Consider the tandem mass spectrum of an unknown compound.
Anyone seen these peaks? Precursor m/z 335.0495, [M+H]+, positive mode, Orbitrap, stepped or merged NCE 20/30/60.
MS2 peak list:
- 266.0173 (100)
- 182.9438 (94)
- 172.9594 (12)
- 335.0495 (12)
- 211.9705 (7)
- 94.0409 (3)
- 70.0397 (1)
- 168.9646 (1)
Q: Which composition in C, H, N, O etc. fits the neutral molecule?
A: C14H15BrN4O
Q: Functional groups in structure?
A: amide, benzene ring, piperidine, aryl bromide
Q: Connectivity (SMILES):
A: O=C(c1cccc(Br)c1)N1CCC(n2ccnn2)CC1
